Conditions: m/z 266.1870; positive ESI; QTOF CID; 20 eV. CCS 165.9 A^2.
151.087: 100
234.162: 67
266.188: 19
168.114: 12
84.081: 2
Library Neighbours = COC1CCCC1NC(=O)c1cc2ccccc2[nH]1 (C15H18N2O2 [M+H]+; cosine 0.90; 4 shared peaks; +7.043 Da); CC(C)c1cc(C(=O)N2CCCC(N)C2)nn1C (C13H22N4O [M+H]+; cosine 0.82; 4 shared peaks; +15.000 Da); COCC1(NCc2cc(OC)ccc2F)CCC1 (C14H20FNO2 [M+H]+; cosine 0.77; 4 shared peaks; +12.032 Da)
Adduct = [M+H]+
Neutral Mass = 265.1790
Formula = C14H23N3O2
Smiles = COCC1CCC1NC(=O)c1cc(C(C)(C)C)n[nH]1
